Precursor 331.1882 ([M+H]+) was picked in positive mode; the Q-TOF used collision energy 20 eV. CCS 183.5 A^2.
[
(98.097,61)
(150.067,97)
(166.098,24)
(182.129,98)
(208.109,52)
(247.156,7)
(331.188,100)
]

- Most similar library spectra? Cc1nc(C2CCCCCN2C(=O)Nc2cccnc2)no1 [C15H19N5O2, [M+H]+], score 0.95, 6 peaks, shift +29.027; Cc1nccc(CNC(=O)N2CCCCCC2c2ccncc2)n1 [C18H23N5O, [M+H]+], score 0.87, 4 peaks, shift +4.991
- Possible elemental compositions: C16H22N6O2 (+1.5 ppm), C20H26O4 (-6.6 ppm), C9H27FN8S2 (+7.6 ppm), C11H20F2N10 (-9.5 ppm); 36 CHNOPSFCl formulas within 10 ppm
- What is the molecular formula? C16H22N6O2
- Annotated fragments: 208.109 C10H14N3O2+; 182.129 C9H16N3O+; 166.098 C8H12N3O+; 150.067 C7H8N3O+; 98.097 C6H12N+
- Which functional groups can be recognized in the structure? urea, pyrimidine
- Which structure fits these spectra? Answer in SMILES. Cc1nc(C2CCCCCN2C(=O)Nc2cnc(CC)nc2)no1
- Identified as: N-(2-ethylpyrimidin-5-yl)-2-(5-methyl-1,2,4-oxadiazol-3-yl)azepane-1-carboxamide
